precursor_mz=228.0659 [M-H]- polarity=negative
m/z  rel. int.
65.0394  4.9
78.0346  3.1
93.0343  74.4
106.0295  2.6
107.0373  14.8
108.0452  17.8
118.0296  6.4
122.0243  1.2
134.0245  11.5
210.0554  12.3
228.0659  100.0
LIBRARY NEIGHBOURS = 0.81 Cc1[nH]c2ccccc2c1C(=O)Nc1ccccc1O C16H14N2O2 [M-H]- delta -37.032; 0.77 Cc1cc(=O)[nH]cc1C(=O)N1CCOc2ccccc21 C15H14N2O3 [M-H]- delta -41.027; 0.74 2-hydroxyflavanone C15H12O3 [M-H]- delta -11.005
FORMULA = C13H11NO3
PRECURSOR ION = C13H10NO3-
FRAGMENTS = 210.0554 C13H8NO2-, 134.0245 C7H4NO2-, 108.0452 C6H6NO-, 107.0373 C6H5NO-, 93.0343 C6H5O-
CLASS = Anilides
NAME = osalmid
SMILES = O=C(Nc1ccc(O)cc1)c1ccccc1O
INSTRUMENT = Orbitrap ID-X, MSn scans merged into one pseudo-MS2
COLLISION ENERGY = merged NCE 20/40/45/60
